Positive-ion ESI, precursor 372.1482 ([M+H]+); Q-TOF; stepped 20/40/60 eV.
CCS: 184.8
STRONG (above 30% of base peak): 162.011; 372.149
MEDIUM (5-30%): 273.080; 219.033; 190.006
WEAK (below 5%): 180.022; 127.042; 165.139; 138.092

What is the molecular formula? C20H22ClN3O2
Substance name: 1'-(7-chloroquinoline-2-carbonyl)-[1,4'-bipiperidin]-2-one
What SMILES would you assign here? O=C(c1ccc2ccc(Cl)cc2n1)N1CCC(N2CCCCC2=O)CC1
